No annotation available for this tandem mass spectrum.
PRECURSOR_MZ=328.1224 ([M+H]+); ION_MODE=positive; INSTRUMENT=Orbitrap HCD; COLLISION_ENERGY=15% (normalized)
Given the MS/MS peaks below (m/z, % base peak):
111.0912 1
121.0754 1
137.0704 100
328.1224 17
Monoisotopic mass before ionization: 327.1154
Fragment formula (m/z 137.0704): C7H9N2O+
Which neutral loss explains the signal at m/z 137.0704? C9H9N3S
Assigned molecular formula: C16H17N5OS
RDBE: 11
What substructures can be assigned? amide, thiophene, pyrazole
Report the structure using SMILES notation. Cc1nn(C)c(C)c1C(=O)NCc1nccnc1-c1ccsc1
